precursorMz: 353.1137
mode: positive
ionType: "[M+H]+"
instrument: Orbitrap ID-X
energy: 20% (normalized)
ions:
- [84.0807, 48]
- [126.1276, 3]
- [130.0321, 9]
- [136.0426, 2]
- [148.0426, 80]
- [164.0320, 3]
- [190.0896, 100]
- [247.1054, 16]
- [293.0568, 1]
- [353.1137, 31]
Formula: C14H19F3N2O3S
Smiles: CC(C)S(=O)(=O)N1CCC(COc2cccc(C(F)(F)F)n2)C1
Name: 2-{[1-(propane-2-sulfonyl)pyrrolidin-3-yl]methoxy}-6-(trifluoromethyl)pyridine
